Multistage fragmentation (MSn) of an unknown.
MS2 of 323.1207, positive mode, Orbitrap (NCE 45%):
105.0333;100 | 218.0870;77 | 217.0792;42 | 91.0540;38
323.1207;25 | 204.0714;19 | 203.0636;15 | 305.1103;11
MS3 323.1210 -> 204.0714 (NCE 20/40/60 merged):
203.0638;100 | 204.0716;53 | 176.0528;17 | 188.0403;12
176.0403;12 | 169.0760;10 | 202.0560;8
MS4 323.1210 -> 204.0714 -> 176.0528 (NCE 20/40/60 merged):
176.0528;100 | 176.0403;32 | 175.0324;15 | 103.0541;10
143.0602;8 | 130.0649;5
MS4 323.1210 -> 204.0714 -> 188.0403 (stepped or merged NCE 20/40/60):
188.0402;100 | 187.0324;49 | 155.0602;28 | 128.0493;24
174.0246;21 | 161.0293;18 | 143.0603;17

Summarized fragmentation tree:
C19H19N2OS+ -(C8H7O)-> C11H12N2S+ -(CH2N)-> C10H10NS+
C19H19N2OS+ -(C8H7O)-> C11H12N2S+ -(CH4)-> C10H8N2S+
Adduct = [M+H]+
Formula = C19H18N2OS
Smiles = Cc1nc(SCC(=O)c2ccccc2)c(C#N)c2c1CCCC2
Name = 1-methyl-3-[(2-oxo-2-phenylethyl)sulfanyl]-5,6,7,8-tetrahydro-4-isoquinolinecarbonitrile
